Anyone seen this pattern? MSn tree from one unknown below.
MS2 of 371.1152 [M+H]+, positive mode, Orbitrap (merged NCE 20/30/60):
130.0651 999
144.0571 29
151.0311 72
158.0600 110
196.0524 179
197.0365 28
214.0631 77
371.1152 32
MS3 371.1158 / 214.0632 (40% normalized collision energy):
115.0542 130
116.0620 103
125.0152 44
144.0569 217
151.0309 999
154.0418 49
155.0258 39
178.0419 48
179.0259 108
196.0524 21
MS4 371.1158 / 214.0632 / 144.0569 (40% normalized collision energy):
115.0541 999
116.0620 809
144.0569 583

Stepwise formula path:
C20H20ClN2O3+, minus C10H7NO gives C10H13ClNO2+
formula	C20H19ClN2O3
class	Organic acids and derivatives > Carboxylic acids and derivatives > Amino acids, peptides, and analogues
smiles	O=C(O)CC(CNC(=O)Cc1c[nH]c2ccccc12)c1ccc(Cl)cc1
